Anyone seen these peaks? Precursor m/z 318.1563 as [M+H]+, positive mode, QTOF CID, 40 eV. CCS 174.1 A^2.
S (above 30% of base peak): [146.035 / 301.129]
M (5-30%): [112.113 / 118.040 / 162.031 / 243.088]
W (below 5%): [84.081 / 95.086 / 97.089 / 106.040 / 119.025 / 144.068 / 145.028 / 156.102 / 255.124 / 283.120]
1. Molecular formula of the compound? C15H19N5O3
2. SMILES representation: CC(C)(O)C1CCCN1C(=O)c1ccnc2c(C(N)=O)cnn12
